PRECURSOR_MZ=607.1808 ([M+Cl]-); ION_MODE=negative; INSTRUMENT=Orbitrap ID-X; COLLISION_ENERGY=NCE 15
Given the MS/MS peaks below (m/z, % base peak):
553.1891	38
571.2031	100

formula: C26H36O14
class: Prenol lipids
groups: lactone, alcohol, glycoside
smiles: C=C1C(O)C2(O)OCC34C(CC5C(C)=CC(OC6OC(CO)C(O)C(O)C6O)C(O)C5(C)C23)OC(=O)C(O)C14O
name: Eurycomanol 2-O-
main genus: Eurycoma
